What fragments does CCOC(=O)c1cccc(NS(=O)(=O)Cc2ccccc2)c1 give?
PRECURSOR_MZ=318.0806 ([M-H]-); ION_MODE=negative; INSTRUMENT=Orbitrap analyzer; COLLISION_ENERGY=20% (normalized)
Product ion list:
[79.9575,7];[163.0642,18];[227.0262,20];[318.0808,100]
